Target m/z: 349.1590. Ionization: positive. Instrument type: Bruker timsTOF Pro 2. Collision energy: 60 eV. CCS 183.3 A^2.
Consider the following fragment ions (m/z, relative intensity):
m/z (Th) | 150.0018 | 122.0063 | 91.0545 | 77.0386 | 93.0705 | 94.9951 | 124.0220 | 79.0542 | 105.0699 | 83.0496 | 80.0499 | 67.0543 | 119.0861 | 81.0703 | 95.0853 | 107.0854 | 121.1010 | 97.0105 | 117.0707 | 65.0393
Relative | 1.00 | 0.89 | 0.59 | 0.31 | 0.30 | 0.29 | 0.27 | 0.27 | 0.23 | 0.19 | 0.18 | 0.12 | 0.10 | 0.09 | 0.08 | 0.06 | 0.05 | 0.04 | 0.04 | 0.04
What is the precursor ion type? [M+H]+. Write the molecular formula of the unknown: C18H24N2O3S. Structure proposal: s1ccc2[nH]c(C(=O)NC(C3CCOCC3)C3(CO)CCC3)cc12.
